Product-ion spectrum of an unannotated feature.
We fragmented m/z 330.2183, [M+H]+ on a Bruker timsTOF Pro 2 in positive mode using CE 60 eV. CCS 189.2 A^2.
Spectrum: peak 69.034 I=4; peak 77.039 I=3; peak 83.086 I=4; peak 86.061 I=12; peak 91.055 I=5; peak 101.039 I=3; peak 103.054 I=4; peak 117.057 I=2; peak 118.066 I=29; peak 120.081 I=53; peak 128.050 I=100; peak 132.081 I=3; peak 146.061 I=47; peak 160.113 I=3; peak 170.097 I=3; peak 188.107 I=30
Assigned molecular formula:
C19H27N3O2
Deduced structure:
O=C(NCCCC(=O)N1CCc2ccccc21)NC1CCCCC1
Which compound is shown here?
1-cyclohexyl-3-[4-(2,3-dihydro-1H-indol-1-yl)-4-oxobutyl]urea
